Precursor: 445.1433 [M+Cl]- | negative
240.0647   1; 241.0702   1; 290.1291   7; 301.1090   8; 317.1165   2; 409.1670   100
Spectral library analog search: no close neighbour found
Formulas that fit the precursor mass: C11H25F3N6O7 (+0.5 ppm), C25H22N4O2 (-0.9 ppm), C14H24F6N4O3 (-3.3 ppm); 66 CHNOPSFCl formulas within 5 ppm
What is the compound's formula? C25H22N4O2
Formula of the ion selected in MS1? C25H22ClN4O2-
Assigned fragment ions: 409.1670 C25H21N4O2-; 301.1090 C18H13N4O-; 290.1291 C18H16N3O-
Annotated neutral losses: ClH (hydrogen chloride) to 409.1670
Which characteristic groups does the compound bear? amide, methoxy, benzene ring, imidazole
Write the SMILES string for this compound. COc1ccccc1C1C(C(=O)Nc2ccccc2)=C(C)Nc2nc3ccccc3n21
Instrument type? Orbitrap ID-X
CE: NCE 15%
